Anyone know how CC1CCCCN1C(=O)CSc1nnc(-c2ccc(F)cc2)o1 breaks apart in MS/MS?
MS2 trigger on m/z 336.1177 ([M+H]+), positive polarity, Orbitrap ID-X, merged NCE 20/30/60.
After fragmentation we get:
177.046 <1.00> 98.096 <0.88> [C6H12N+] 100.112 <0.81> [C6H14N+] 336.117 <0.72> [C16H19FN3O2S+] 123.024 <0.66> 172.079 <0.65> [C8H14NOS+] 237.013 <0.43> [C10H6FN2O2S+] 125.015 <0.33> 55.054 <0.28> [C4H7+] 121.045 <0.21> 130.068 <0.19> [C6H12NS+] 126.091 <0.19> [C7H12NO+] 140.107 <0.16> [C8H14NO+] 144.084 <0.15> [C7H14NS+] 83.085 <0.10> [C6H11+] 215.085 <0.08> 135.035 <0.07> [C7H4FN2+] 230.074 <0.06> [C12H12N3S+] 69.070 <0.06> [C5H9+] 81.070 <0.05> [C6H9+]
